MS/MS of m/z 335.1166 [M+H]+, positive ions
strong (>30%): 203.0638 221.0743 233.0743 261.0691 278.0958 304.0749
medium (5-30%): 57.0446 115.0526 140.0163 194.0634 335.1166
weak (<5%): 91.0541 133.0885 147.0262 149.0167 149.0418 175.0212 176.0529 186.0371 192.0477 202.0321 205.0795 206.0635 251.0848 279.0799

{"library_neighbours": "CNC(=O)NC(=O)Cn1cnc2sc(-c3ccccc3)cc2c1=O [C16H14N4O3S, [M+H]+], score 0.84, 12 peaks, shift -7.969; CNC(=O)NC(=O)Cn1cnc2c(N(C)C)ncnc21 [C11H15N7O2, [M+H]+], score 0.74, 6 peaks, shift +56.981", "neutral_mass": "334.1100", "formula": "C15H18N4O3S", "fragments": "304.0749 C14H14N3O3S+; 278.0958 C13H16N3O2S+; 261.0691 C13H13N2O2S+; 233.0743 C12H13N2OS+; 221.0743 C11H13N2OS+", "rdbe": "9", "smiles": "CNC(=O)NC(=O)Cn1cnc2sc3c(c2c1=O)CCCCC3", "name": "N-methyl-N'-[(4-oxo-6,7,8,9-tetrahydro-4H-cyclohepta[4,5]thieno[2,3-d]pyrimidin-3(5H)-yl)acetyl]urea", "instrument": "Orbitrap ID-X, MSn scans merged into one pseudo-MS2", "collision_energy": "merged NCE 20/30/40/60"}
